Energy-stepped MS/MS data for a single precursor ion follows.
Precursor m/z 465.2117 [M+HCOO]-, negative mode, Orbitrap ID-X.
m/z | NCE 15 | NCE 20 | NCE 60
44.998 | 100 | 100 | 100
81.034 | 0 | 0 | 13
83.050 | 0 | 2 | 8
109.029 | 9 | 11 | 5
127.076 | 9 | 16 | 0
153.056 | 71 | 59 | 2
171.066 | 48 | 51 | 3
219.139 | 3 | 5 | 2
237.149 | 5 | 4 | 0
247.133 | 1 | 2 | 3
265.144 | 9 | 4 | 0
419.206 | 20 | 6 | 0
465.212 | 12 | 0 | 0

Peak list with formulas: 419.206 C23H31O7-, 171.066 C8H11O4-, 153.056 C8H9O3-, 127.076 C7H11O2-, 109.029 C6H5O2-, 81.034 C5H5O-, 44.998 CHO2-. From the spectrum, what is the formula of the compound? C23H32O7. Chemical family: Organoheterocyclic compounds > Naphthofurans. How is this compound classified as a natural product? Terpenoids; Sesquiterpenoids. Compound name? threo-6'-Hydroxyustusolate C. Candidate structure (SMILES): C12(C)CCCC(C)(C)C1C(OC(=O)C=CC=CC(O)C(C)O)C=C1COC(=O)C12O. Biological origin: Aspergillus ustus, Aspergillus insuetus, Aspergillus flavus.
